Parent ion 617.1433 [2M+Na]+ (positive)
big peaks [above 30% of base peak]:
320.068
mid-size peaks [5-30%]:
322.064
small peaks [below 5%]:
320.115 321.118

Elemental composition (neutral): C14H16ClNO4. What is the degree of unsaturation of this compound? 7. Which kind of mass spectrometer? Bruker timsTOF Pro 2. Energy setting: 20 eV. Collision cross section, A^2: 238.9.
